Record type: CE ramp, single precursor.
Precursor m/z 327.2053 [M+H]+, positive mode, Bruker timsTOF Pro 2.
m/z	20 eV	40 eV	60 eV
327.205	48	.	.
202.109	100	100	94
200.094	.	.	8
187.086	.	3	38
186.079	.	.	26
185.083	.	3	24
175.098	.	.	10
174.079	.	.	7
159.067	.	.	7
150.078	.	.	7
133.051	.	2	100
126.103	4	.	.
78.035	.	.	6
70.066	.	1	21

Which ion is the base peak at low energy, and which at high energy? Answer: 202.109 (C10H12N5+) and 133.051 (C6H5N4+), respectively.
Write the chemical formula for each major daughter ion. 202.109 C10H12N5+, 187.086 C9H9N5+, 186.079 C9H8N5+, 185.083 C10H9N4+, 175.098 C9H11N4+, 133.051 C6H5N4+, 70.066 C4H8N+. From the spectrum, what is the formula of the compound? C16H22N8. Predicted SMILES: CC(C)Cn1cnnc1C1CCCN1c1ncnc2c1cnn2C.
